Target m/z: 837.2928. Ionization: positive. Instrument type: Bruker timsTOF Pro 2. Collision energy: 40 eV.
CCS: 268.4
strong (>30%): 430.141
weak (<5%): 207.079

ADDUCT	[2M+Na]+
NEUTRAL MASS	407.1515
FORMULA	C19H25N3O5S
PRECURSOR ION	C38H50N6NaO10S2+
GROUPS	ester; amide; sulfone; benzene ring; piperidine; imidazole
SMILES	CCOC(=O)C1CCCCN1C(=O)Cn1c(CS(C)(=O)=O)nc2ccccc21
